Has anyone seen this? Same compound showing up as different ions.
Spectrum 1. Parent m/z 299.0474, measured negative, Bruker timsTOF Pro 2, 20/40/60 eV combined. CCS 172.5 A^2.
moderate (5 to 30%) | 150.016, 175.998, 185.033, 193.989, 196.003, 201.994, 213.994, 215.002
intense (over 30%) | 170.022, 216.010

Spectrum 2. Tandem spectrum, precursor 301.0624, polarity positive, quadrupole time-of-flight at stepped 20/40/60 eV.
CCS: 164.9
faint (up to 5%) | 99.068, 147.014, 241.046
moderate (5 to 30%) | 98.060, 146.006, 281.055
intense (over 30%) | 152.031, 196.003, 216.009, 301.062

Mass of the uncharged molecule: 300.0547 from 299.0474 as [M-H]-, 300.0551 from 301.0624 as [M+H]+.
formula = C13H11F3N2OS
fragments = from the [M+H]+ precursor, 281.055 C13H11F2N2OS+; 216.009 C9H5F3NS+; 147.014 C8H5NS+; 146.006 C8H4NS+; 98.060 C5H8NO+
smiles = C=CCNC(=O)CSc1ccc(C#N)c(C(F)(F)F)c1
